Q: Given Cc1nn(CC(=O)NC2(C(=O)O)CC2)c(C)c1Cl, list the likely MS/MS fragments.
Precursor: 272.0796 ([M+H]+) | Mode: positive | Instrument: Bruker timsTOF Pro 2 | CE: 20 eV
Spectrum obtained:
strong (30-100%): 272.0800 [C11H15ClN3O3+] / 254.0696 [C11H13ClN3O2+] / 226.0751 [C10H13ClN3O+] / 143.0378 [C6H8ClN2+]
medium (5-30%): 189.0430
weak (0-5%): 190.0979 [C10H12N3O+] / 131.0376 [C5H8ClN2+] / 124.0397 [C6H6NO2+] / 84.0451 [C4H6NO+]
CCS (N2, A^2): 156.2
